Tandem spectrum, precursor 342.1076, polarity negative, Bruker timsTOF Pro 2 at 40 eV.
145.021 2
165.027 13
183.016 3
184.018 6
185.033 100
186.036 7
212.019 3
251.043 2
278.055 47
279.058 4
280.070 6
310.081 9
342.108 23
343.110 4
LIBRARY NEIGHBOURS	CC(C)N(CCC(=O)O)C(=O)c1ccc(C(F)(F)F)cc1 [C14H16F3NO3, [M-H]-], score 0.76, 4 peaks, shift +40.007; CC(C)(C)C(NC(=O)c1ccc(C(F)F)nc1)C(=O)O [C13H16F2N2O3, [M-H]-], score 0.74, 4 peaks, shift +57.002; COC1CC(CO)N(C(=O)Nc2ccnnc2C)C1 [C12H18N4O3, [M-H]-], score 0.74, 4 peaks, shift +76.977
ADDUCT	[M-H]-
FORMULA	C15H16F3N3O3
PRECURSOR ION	C15H15F3N3O3-
FRAGMENTS	310.081 C14H11F3N3O2-; 280.070 C13H9F3N3O-; 278.055 C13H7F3N3O-; 185.033 C8H4F3N2-; 165.027 C8H3F2N2-
RDBE	8
SMILES	COC1CN(C(=O)c2n[nH]c3ccc(C(F)(F)F)cc23)CC1OC
NAME	3-[(3R,4S)-3,4-dimethoxypyrrolidine-1-carbonyl]-5-(trifluoromethyl)-1H-indazole
